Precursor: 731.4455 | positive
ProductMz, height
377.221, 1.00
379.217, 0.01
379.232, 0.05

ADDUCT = [2M+Na]+
NEUTRAL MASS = 354.2307
FORMULA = C22H30N2O2
FRAGMENTS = 377.221 C22H30N2NaO2+
INSTRUMENT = Bruker timsTOF Pro 2
COLLISION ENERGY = 40 eV
CCS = 278.1
